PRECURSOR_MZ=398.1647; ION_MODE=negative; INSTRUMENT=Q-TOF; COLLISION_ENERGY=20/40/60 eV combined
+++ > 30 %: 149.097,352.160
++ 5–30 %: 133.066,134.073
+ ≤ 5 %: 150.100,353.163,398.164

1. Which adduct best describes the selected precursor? [M+HCOO]-
2. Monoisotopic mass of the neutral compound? 353.1661
3. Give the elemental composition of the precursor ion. C19H28NO6S-
4. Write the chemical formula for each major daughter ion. 352.160 C18H26NO4S-; 149.097 C10H13O-; 133.066 C9H9O-
5. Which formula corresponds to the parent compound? C18H27NO4S
6. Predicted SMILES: CC(C)(C)c1cccc(OCCNC(=O)C2CCS(=O)(=O)CC2)c1
7. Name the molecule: N-[2-(3-tert-butylphenoxy)ethyl]-1,1-dioxo-1lambda6-thiane-4-carboxamide
